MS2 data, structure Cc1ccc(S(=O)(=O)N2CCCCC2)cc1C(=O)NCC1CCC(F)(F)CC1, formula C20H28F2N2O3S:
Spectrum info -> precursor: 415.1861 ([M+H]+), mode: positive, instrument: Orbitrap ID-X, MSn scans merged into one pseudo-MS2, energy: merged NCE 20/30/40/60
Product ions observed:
65.0385|363 C5H5+; 79.0541|172 C6H7+; 84.0805|524 C5H10N+; 89.0385|87 C7H5+; 90.0464|81 C7H6+; 91.0542|547 C7H7+; 106.0412|68 C7H6O+; 107.0490|78 C7H7O+; 119.0491|1000 C8H7O+; 134.0362|110; 135.0440|294; 183.0111|580 C8H7O3S+; 190.1227|66 C12H16NO+; 266.0846|902 C13H16NO3S+; 395.1800|72 C20H28FN2O3S+; 415.1857|118 C20H29F2N2O3S+
